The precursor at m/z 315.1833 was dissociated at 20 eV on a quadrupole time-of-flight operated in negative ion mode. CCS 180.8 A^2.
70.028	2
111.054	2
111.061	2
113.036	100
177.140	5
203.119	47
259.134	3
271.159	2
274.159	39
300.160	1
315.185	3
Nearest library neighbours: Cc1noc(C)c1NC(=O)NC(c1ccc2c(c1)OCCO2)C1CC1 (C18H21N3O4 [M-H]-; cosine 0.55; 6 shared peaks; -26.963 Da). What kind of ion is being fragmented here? [M-H]-. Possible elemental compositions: C10H24N10S (-0.1 ppm), C14H25FN4O3 (-1.6 ppm), C17H24N4O2 (+2.1 ppm), C12H24F4N4O (+6.2 ppm), C15H23F3N4 (+9.8 ppm); 18 CHNOPSFCl formulas within 10 ppm. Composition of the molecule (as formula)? C17H24N4O2. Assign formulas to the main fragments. 203.119 C12H15N2O-; 177.140 C11H17N2-. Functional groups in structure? aniline nitrogen, urea, benzene ring. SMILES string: Cc1noc(C)c1NC(=O)NCC(Nc1ccccc1)C(C)C. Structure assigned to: 3-(3,5-dimethyl-1,2-oxazol-4-yl)-1-[3-methyl-2-(phenylamino)butyl]urea.
